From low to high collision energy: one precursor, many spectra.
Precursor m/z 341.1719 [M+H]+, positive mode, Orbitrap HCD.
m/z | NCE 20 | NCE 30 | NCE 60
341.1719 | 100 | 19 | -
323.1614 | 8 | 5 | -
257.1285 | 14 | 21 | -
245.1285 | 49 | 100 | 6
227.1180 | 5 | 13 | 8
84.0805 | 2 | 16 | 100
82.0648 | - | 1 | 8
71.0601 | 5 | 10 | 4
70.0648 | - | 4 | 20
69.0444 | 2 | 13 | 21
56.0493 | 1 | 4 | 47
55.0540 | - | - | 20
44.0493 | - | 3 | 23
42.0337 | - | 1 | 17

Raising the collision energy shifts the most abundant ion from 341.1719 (C17H21N6O2+) to 84.0805 (C5H10N+).
Question: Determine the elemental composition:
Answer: C17H20N6O2
Question: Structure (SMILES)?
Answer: Cn1nnc(CN2CCC(c3c[nH]c4ccc(C(=O)O)cc34)CC2)n1
